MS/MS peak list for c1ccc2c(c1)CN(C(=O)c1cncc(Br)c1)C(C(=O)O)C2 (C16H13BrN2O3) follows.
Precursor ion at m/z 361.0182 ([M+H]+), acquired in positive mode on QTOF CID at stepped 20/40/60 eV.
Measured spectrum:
tall	361.0200 [C16H14BrN2O3+]	185.9559 [C6H5BrNO+]	183.9402 [C6H3BrNO+]	176.0718 [C10H10NO2+]	157.9611 [C5H5BrN+]	155.9453 [C5H3BrN+]	130.0657 [C9H8N+]
medium	237.1016 [C15H13N2O+]	132.0824 [C9H10N+]	79.0427 [C5H5N+]	78.0354 [C5H4N+]
short	238.1140	220.0754 [C15H10NO+]	207.0943 [C14H11N2+]	201.9483	142.0661 [C10H8N+]	133.0649 [C9H9O+]	130.9492
